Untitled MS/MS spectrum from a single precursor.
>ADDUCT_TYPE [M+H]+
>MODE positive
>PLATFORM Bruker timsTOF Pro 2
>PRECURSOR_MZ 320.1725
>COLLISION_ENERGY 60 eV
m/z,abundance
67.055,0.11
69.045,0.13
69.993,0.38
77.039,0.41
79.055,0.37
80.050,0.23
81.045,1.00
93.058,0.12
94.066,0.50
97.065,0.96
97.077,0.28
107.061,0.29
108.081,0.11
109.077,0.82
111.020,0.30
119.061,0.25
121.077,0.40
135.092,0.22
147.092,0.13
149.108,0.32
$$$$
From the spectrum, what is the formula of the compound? C15H21N5O3
Elucidated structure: CCn1cc(C2OCCCC2CNC(=O)c2nonc2C)cn1
